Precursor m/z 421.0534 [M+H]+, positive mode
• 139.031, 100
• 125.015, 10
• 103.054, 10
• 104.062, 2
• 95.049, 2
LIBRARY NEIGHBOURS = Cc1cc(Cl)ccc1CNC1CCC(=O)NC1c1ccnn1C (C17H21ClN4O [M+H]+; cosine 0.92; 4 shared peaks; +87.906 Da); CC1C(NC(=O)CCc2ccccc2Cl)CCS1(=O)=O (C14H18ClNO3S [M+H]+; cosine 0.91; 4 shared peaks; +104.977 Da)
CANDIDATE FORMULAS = C17H6F2N10S (-1.1 ppm), C20H18Cl2N2O2S (-1.1 ppm), C13H22FO8PS2 (-3.9 ppm); 164 CHNOPSFCl formulas within 5 ppm
FORMULA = C20H18Cl2N2O2S
FRAGMENTS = 139.031 C8H8Cl+; 125.015 C7H6Cl+; 103.054 C8H7+
GROUPS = tertiary amine; nitro; benzene ring; thiophene; aryl chloride
SMILES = c1(CN(Cc2ccc(Cl)cc2)Cc2ccc(Cl)cc2C)ccc([N+](=O)[O-])s1
INSTRUMENT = Orbitrap ID-X
COLLISION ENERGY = NCE 60
